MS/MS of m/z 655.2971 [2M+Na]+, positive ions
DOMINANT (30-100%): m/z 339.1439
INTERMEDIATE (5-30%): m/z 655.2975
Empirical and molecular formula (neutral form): C16H20N4O3. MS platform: Bruker timsTOF Pro 2. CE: 20 eV. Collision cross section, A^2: 239.6.
